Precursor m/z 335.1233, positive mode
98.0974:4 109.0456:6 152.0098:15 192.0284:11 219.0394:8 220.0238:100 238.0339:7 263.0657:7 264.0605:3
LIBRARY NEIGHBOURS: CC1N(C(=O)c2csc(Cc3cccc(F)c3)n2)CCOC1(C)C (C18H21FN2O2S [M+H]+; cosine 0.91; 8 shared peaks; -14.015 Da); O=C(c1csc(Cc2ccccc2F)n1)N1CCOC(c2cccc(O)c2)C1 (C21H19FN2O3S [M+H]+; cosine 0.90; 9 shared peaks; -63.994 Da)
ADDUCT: [M+H]+
FORMULA: C17H19FN2O2S
PRECURSOR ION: C17H20FN2O2S+
FRAGMENTS: 263.0657 C13H12FN2OS+; 220.0238 C11H7FNOS+; 219.0394 C11H8FN2S+; 192.0284 C10H7FNS+; 109.0456 C7H6F+
DIAGNOSTIC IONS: 109.0456 = fluorobenzyl
SMILES: CC1(C)CN(C(=O)c2csc(Cc3ccccc3F)n2)CCO1
INSTRUMENT: Bruker timsTOF Pro 2
COLLISION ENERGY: 40 eV
CCS: 177.7
